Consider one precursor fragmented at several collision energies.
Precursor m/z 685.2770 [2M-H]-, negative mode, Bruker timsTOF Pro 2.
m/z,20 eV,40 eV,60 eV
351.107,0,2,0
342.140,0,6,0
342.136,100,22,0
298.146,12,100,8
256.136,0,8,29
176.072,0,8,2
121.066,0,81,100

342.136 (C19H20NO5-) is most intense at low collision energy but is overtaken by 121.066 (C8H9O-) at high collision energy.
fragments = 342.136 C19H20NO5-, 298.146 C18H20NO3-, 256.136 C16H18NO2-, 121.066 C8H9O-
formula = C19H21NO5
smiles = Cc1cccc(C)c1OC1CCN(C(=O)c2ccc(C(=O)O)o2)CC1
